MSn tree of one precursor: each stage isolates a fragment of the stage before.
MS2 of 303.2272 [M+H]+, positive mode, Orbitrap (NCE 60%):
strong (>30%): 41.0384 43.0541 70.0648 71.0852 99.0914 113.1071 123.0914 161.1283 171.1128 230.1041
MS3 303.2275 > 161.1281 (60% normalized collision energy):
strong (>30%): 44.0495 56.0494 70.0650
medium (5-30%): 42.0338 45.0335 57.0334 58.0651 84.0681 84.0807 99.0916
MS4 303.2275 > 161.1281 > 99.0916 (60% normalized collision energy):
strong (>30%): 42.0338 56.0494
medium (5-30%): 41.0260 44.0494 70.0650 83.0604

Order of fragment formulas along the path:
C15H31N2O4+ -(C8H14O2)-> C7H17N2O2+ -(C2H6O2)-> C5H11N2+
formula	C15H30N2O4
smiles	CCOC(=O)N1CCN(CC(O)COC(C)(C)CC)CC1
